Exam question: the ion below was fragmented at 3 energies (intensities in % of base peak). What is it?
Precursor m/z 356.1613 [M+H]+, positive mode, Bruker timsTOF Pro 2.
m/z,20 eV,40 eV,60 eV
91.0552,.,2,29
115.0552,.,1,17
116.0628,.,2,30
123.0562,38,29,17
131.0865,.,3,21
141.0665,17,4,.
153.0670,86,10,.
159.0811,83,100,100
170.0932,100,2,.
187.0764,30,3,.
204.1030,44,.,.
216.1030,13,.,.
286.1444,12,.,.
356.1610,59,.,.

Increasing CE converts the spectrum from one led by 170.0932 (C7H12N3O2+) to one led by 159.0811 (C11H11O+).
FRAGMENTS	286.1444 C17H20NO3+; 216.1030 C13H14NO2+; 204.1030 C12H14NO2+; 187.0764 C12H11O2+; 170.0932 C7H12N3O2+; 159.0811 C11H11O+; 153.0670 C7H9N2O2+; 141.0665 C6H9N2O2+
FORMULA	C19H21N3O4
SMILES	Cc1ccc2c(CC(=O)NC3(c4ncon4)CCOCC3)coc2c1C
